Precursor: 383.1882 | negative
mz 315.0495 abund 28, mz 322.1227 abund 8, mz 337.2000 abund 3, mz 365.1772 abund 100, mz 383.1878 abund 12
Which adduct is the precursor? [M-H]-. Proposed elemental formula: C19H25BN4O4. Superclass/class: Organic acids and derivatives > Carboxylic acids and derivatives > Amino acids, peptides, and analogues. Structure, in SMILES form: CC(C)CC(NC(=O)C(Cc1ccccc1)NC(=O)c1cnccn1)B(O)O. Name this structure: Bortezomib. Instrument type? Orbitrap ID-X. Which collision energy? NCE 15%.
